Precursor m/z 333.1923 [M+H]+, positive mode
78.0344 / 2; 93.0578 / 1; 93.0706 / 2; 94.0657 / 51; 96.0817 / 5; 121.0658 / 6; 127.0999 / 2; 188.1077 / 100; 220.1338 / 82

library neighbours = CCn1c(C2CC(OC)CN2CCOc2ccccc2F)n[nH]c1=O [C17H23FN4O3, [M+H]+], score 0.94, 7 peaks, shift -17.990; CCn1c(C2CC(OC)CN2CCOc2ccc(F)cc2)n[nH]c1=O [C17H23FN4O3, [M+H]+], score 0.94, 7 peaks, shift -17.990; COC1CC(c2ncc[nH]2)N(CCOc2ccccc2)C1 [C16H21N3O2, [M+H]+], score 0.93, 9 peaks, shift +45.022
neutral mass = 332.1848
formula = C17H24N4O3
smiles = CCn1c(C2CC(OC)CN2CCOc2ccccc2)n[nH]c1=O
instrument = Bruker timsTOF Pro 2
collision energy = 40 eV
ccs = 179.5
